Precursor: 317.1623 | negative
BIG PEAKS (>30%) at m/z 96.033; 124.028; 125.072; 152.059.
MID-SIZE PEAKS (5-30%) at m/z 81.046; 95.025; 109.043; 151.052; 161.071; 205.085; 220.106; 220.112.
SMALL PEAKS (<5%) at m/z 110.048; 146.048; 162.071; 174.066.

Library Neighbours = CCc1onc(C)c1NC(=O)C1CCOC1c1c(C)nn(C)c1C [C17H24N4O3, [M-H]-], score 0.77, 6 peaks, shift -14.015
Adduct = [M-H]-
Formula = C16H22N4O3
Fragments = 152.059 C7H8N2O2-; 125.072 C6H9N2O-; 96.033 C4H4N2O-
Smiles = CCc1onc(C)c1NC(=O)C1CCCOC1c1cnn(C)c1
Name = (2R,3R)-N-(5-ethyl-3-methyl-1,2-oxazol-4-yl)-2-(1-methyl-1H-pyrazol-4-yl)oxane-3-carboxamide
Instrument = Bruker timsTOF Pro 2
Collision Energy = 40 eV
Ccs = 177.3
